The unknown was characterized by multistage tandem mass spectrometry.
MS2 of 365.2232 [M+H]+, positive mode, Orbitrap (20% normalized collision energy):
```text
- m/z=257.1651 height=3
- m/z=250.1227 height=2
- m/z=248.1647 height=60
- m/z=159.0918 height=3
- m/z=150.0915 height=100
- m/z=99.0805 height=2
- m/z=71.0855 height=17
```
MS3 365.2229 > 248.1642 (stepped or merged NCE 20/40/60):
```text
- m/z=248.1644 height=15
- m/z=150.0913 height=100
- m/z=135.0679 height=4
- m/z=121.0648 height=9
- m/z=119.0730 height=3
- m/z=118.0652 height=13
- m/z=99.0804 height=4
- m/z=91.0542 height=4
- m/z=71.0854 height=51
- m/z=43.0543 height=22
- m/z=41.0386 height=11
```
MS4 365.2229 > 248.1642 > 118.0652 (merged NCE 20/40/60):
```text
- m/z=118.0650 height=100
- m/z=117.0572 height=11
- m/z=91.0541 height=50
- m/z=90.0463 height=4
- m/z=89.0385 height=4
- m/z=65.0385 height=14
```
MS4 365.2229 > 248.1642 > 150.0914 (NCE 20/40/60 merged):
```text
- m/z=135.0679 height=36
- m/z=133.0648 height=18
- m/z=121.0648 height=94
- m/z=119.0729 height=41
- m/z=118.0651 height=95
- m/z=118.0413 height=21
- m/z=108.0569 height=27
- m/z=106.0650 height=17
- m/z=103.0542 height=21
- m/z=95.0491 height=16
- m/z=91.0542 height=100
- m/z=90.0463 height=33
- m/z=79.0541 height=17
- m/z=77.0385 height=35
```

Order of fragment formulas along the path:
C23H29N2O2+ -(C8H7N)-> C15H22NO2+ -(C7H14O2)-> C8H8N+
C23H29N2O2+ -(C8H7N)-> C15H22NO2+ -(C6H10O)-> C9H12NO+
1. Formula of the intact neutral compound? C23H28N2O2
2. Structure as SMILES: CCC(CC)C(=O)NCC(c1ccc(OC)cc1)c1c[nH]c2ccccc12
